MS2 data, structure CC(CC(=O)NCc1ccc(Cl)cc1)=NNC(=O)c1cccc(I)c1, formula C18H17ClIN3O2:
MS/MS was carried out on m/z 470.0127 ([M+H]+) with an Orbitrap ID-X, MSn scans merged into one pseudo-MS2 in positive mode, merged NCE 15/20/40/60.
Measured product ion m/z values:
328.9778 (100), 230.9300 (99), 76.0306 (59), 125.0149 (51), 142.0414 (33), 220.9453 (24), 230.9415 (17), 94.0411 (14)
